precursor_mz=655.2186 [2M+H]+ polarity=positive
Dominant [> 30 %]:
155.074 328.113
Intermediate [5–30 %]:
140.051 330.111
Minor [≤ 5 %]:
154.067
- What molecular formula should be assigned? C14H18FN3O3S
- Parent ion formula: C28H37F2N6O6S2+
- Detected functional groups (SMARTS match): methoxy; aniline nitrogen; sulfonamide; benzene ring; imidazole; aryl fluoride
- Putative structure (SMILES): c1(OC)cc(F)ccc1N(C)S(=O)(=O)c1cn(C(C)C)cn1
- MS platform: Bruker timsTOF Pro 2
- CE: stepped 20/40/60 eV
- Collision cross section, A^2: 229.6
